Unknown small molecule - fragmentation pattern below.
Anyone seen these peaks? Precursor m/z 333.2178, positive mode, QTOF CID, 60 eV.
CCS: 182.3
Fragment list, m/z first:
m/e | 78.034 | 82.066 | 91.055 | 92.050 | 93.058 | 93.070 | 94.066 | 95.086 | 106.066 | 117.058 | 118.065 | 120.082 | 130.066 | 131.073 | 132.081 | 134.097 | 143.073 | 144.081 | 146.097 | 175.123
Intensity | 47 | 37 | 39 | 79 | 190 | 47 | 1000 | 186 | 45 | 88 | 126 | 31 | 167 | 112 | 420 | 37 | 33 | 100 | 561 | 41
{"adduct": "[M+H]+", "formula": "C19H28N2O3", "smiles": "CC(C)C1OCCC1C(=O)N1CCC(O)(Cc2ccncc2)CC1"}
